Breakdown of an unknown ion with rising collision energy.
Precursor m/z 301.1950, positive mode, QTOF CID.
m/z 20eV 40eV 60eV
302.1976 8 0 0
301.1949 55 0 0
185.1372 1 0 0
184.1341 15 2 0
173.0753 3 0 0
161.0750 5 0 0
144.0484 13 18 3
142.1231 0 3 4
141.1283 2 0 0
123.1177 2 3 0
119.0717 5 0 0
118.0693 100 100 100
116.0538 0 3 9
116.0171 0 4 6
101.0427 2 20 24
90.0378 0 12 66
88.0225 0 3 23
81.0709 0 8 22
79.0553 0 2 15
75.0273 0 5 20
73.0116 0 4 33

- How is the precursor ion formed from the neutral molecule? [M+H]+
- Assigned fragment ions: 184.1341 C10H18NO2+, 144.0484 C6H10NOS+, 118.0693 C5H12NS+, 101.0427 C5H9S+, 90.0378 C3H8NS+, 88.0225 C3H6NS+, 81.0709 C6H9+, 79.0553 C6H7+
- Neutral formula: C15H28N2O2S
- Deduced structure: CC(C)C1OCCCC1CNC(=O)N1CCCSCC1
